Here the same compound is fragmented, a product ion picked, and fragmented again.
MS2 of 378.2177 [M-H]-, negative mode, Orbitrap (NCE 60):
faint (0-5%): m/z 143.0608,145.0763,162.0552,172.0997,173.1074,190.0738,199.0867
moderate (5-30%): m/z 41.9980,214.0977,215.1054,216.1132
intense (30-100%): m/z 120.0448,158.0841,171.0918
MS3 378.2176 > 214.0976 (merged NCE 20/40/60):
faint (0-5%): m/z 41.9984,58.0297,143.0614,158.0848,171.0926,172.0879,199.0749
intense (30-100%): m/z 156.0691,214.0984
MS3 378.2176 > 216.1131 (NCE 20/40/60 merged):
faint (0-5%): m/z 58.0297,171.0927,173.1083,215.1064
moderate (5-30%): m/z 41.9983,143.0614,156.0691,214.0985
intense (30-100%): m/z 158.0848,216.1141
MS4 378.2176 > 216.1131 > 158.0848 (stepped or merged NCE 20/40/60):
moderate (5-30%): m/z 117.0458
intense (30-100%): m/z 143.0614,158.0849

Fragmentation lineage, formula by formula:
C23H28N3O2- -(C11H16O)-> C12H12N3O-
C23H28N3O2- -(C11H14O)-> C12H14N3O- -(C2H4NO)-> C10H10N2-
Q: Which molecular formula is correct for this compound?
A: C23H29N3O2
Q: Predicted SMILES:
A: CCCCOc1ccc(CNC(=O)CCc2ccc3nc(CC)[nH]c3c2)cc1
Q: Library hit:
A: N-[(4-BUTOXYPHENYL)METHYL]-3-(2-ETHYL-1H-1,3-BENZODIAZOL-5-YL)PROPANAMIDE
